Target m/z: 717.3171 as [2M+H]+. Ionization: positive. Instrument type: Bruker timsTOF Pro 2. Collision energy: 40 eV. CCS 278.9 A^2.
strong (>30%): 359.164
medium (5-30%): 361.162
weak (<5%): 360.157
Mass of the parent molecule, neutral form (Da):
358.1560
Q: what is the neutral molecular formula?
C19H23ClN4O
Key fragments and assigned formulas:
359.164 C19H24ClN4O+
Sum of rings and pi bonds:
10
